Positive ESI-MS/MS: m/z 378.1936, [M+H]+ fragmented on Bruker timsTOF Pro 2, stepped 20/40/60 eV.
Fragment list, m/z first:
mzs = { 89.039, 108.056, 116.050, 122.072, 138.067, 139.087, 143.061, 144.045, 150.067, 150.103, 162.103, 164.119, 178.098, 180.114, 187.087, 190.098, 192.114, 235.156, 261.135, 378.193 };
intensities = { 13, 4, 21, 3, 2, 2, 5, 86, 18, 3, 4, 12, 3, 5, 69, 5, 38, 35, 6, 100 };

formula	C21H23N5O2
groups	amide; aniline nitrogen; benzene ring; indole; morpholine; pyrrolidine; pyrimidine
smiles	O=C(c1cc2ccccc2[nH]1)N1CCOC(c2ccnc(N3CCCC3)n2)C1
